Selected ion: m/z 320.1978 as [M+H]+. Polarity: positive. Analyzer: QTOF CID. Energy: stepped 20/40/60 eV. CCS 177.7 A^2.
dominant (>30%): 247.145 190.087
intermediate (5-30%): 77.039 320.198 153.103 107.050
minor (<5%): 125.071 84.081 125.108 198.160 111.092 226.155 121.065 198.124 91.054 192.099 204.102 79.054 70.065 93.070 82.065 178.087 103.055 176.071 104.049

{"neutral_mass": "319.1896", "precursor_ion": "C17H26N3O3+", "fragments": "247.145 C14H19N2O2+; 190.087 C11H12NO2+; 77.039 C6H5+", "diagnostic_ions": "77.039 = phenyl", "formula": "C17H25N3O3", "rdbe": "7", "groups": "amide, tertiary amine, carbamate, benzene ring", "smiles": "c1ccccc1OC(=O)N1CCCN(C(C)C(=O)N(C)C)CC1", "name": "phenyl 4-[1-(dimethylcarbamoyl)ethyl]-1,4-diazepane-1-carboxylate"}
